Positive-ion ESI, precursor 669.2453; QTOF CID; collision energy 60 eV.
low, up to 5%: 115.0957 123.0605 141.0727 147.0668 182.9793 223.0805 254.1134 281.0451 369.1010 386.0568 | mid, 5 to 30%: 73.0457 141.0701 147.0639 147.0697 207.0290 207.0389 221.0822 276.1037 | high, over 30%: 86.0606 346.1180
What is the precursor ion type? [2M+Na]+
What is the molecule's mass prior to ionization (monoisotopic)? 323.1270
Anyone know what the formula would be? C18H17N3O3
Which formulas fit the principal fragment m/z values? 141.0701 C11H9+, 86.0606 C4H8NO+
Substructures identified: amide; benzene ring; morpholine
Write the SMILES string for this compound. O=C(Cc1ccc2ccccc2c1)N1CCOCC1c1ncon1
